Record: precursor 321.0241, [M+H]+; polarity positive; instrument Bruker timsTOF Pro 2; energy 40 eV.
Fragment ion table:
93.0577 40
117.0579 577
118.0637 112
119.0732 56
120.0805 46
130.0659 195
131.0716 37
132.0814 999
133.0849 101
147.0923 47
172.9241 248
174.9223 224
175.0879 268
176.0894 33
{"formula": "C14H13BrN2O2", "smiles": "o1c(Br)ccc1C(=O)N1CCCC1c1ccccn1"}
